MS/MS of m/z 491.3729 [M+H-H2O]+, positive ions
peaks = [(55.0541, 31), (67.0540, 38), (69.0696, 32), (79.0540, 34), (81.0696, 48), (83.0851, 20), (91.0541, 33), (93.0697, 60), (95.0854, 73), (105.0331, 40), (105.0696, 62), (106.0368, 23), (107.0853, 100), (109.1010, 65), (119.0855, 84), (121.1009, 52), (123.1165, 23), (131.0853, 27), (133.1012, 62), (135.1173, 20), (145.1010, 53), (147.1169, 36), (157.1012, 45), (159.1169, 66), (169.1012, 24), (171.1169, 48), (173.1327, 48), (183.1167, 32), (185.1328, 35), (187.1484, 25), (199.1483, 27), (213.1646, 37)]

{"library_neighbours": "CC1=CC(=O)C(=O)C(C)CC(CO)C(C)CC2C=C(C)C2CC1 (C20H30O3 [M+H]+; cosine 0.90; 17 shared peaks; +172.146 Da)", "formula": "C30H52O6", "fragments": "159.1169 C12H15+, 119.0855 C9H11+, 109.1010 C8H13+, 107.0853 C8H11+, 95.0854 C7H11+", "class": "Prenol lipids / Triterpenoids", "np_class": "Terpenoids; Triterpenoids; Lanostane, Tirucallane and Euphane triterpenoids", "smiles": "C1(C(CO)CCC(O)C(C)(C)O)CCC2(C)C3=C(CC(O)C12C)C1(C)CC(O)C(O)C(C)(C)C1CC3", "name": "Fasciculol C", "main_genus": "Psilocybe", "instrument": "Orbitrap ID-X", "collision_energy": "NCE 60"}
